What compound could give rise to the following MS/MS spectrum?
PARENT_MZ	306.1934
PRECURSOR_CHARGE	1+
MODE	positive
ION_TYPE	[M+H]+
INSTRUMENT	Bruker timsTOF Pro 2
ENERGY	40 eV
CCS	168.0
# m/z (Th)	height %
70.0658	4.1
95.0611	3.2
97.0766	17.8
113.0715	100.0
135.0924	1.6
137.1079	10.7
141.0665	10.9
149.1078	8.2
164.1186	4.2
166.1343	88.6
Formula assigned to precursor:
C15H24N5O2+
Note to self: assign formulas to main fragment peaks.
166.1343 C9H16N3+, 164.1186 C9H14N3+, 149.1078 C9H13N2+, 141.0665 C6H9N2O2+, 137.1079 C8H13N2+, 113.0715 C5H9N2O+, 97.0766 C5H9N2+, 70.0658 C4H8N+
What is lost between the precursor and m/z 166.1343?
C6H8N2O2
Which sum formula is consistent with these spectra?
C15H23N5O2
2D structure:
C1CNC(=O)N(CC(=O)N2CCCC(c3cc(C)n[nH]3)C2)C1
